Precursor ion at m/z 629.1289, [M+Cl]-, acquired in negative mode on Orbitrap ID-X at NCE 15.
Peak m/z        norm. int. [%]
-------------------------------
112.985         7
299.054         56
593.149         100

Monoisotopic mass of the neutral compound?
594.1585
Ion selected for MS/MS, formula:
C27H30ClO15-
Q: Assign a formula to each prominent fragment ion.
593.149 C27H29O15-
Determine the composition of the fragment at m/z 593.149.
C27H29O15-
Neutral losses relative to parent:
ClH (hydrogen chloride) to 593.149
Assigned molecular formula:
C27H30O15
Compute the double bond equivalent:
13
Is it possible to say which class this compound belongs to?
Phenylpropanoids and polyketides > Coumarins and derivatives > Coumarin glycosides
Natural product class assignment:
Shikimates and Phenylpropanoids > Coumarins
Does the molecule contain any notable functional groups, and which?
phenol; alcohol; methoxy; glycoside; benzene ring
SMILES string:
O(CC1OC(Oc2cc(OC)cc3oc(=O)cc(-c4ccc(O)c(O)c4)c23)C(O)C(O)C1O)C1OCC(O)(CO)C1O
Family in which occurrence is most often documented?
Rubiaceae
